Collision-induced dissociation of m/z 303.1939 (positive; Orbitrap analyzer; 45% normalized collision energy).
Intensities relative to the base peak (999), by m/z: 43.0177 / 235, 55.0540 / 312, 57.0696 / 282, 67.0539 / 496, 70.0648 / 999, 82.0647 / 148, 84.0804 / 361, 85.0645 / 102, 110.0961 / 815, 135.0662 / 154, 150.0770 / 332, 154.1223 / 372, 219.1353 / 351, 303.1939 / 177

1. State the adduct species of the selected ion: [M+H]+
2. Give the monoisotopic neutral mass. 302.1855
3. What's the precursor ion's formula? C15H23N6O+
4. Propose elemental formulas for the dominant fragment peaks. 110.0961 C7H12N+; 70.0648 C4H8N+; 67.0539 C5H7+
5. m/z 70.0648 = C4H8N+
6. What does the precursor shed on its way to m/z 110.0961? C8H11N5O
7. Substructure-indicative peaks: 70.0648 = pyrrolinium (proline/pyrrolidine immonium), 57.0696 = butyl cation
8. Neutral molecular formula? C15H22N6O
9. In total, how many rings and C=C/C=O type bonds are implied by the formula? 8
10. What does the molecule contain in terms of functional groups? tertiary amine, aniline nitrogen, pyrrolidine, pyrimidine
11. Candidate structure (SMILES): Cc1cc(NC2CCN(C3CCOCC3)C2)n2ncnc2n1
